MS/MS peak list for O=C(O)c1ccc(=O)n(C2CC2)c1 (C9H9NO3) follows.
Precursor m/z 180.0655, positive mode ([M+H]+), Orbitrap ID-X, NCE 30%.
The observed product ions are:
140.034 100 C6H6NO3+
180.065 39 C9H10NO3+
41.038 30 C3H5+
122.023 21 C6H4NO2+
134.060 6 C8H8NO+
79.017 4 C5H3O+
162.055 4 C9H8NO2+
80.049 4 C5H6N+
152.034 3 C7H6NO3+
